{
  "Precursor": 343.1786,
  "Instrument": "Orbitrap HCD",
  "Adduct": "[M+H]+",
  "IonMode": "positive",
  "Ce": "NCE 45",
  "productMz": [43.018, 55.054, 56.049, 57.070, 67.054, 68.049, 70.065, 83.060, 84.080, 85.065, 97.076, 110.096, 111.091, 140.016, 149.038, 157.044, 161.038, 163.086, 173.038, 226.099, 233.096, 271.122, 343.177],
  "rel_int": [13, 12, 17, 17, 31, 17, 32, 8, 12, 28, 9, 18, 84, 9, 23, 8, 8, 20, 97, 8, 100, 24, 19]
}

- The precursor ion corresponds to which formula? C15H27N4O3S+
- The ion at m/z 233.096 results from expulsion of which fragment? C6H10N2
- MolecularFormula: C15H26N4O3S
- Compute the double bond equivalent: 5
- Which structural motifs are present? tertiary amine; sulfonamide; pyrrolidine; pyrazole
- Structure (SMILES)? Cc1nn(C)c(C)c1S(=O)(=O)NC1CCN(C2CCOCC2)C1
